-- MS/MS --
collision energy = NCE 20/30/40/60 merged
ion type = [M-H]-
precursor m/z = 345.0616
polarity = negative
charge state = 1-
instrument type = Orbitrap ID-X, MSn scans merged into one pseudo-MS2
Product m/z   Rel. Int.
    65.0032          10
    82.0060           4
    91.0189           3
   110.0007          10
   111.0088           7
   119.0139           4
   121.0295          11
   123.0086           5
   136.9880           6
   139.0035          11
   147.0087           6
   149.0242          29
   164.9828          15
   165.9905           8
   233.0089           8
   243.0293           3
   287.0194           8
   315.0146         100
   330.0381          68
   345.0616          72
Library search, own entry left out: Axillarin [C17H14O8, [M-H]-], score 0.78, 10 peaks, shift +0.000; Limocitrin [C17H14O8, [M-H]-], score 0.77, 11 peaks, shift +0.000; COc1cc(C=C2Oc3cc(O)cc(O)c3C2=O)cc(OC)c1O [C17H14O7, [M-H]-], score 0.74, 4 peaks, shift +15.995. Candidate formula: C17H14O8. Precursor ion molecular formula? C17H13O8-. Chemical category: Phenylpropanoids and polyketides / Flavonoids. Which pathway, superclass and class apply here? Shikimates and Phenylpropanoids > Flavonoids. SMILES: COc1c(O)ccc(O)c1-c1cc(=O)c2c(O)cc(O)c(OC)c2o1. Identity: Ganhuangenin. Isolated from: Scutellaria baicalensis, Scutellaria viscidula, Scutellaria lateriflora.
